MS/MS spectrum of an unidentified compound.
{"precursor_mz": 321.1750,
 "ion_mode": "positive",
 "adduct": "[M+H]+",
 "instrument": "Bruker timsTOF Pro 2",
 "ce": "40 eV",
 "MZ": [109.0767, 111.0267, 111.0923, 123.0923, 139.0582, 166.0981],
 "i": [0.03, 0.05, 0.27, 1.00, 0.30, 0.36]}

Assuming [M+H]+, subtracting the adduct gives 321.1750 - 1.0073 = 320.1677 Da for the neutral.
Taking C16H24N4OS from the 27 candidates at 10 ppm (+2.0 ppm error, RDBE 7).
Main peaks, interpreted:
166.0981 C8H12N3O+, loss of C8H13NS
139.0582 C8H11S+, loss of C8H14N4O
123.0923 C7H11N2+, loss of C9H14N2OS
111.0923 C6H11N2+, loss of C10H14N2OS
111.0267 C6H7S+, loss of C10H18N4O
109.0767 C6H9N2+, loss of C10H16N2OS
Bond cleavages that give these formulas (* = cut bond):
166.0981 *C(=O)NCc1c(C)nn(C)c1C
139.0582 *C(C)c1cc(C)sc1C
123.0923 *Cc1c(C)nn(C)c1C
111.0923 *c1c(C)nn(C)c1C
Everything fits Cc1cc(C(C)NC(=O)NCc2c(C)nn(C)c2C)c(C)s1, a C16H24N4OS molecule.
